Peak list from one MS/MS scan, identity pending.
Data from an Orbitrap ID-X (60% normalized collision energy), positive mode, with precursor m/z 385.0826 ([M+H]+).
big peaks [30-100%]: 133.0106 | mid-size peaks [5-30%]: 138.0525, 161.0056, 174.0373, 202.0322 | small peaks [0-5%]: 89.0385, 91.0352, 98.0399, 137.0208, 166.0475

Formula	C17H15F3N2O3S
Smiles	O=C(O)C1CN(C(=O)c2sc(C)nc2-c2ccccc2)CC1C(F)(F)F
